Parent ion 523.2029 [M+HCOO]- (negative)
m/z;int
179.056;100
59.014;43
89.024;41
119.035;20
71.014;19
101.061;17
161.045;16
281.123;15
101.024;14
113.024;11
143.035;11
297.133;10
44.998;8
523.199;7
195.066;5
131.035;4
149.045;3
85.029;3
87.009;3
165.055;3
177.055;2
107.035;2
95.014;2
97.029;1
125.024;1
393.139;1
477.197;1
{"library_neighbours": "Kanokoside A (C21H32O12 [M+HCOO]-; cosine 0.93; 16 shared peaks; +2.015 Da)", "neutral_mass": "478.2050", "candidate_formulas": "C21H34O12 (-0.7 ppm), C31H27FN2O2 (-2.0 ppm), C19H30F3N6O3P (-4.6 ppm); 128 CHNOPSFCl formulas within 5 ppm", "formula": "C21H34O12", "diagnostic_ions": "113.024 = hexuronic-acid or hexose ring fragment, 59.014 = acetate or sugar cross-ring ion", "class": "Lipids and lipid-like molecules > Prenol lipids > Terpene glycosides", "np_class": "Terpenoids / Monoterpenoids / Iridoids monoterpenoids", "smiles": "CC(C)CC(=O)OC1OC=C(COC2OC(CO)C(O)C(O)C2O)C2CC(O)C(O)(CO)C12", "name": "Kanokoside B", "main_family": "Adoxaceae", "instrument": "Orbitrap ID-X", "collision_energy": "NCE 15/20/30/60 merged"}
